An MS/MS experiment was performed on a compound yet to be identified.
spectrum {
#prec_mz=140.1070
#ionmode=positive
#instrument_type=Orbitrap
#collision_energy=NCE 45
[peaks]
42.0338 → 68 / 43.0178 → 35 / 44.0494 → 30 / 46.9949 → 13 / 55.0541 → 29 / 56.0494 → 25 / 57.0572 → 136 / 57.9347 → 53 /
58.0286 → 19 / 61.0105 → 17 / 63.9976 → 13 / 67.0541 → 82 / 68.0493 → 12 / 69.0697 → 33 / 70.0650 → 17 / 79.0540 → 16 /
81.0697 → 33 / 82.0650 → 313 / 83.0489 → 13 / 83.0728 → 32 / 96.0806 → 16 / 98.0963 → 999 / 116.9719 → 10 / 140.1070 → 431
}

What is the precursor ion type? [M+H]+
What's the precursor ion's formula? C8H14NO+
m/z 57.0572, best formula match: C3H7N+
Fragment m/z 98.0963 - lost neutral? C2H2O
Candidate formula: C8H13NO
Q: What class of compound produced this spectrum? Tropane alkaloids
Connectivity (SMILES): CN1C2CCC1CC(=O)C2
Name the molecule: (1R,5S)-8-methyl-8-azabicyclo[3.2.1]octan-3-one
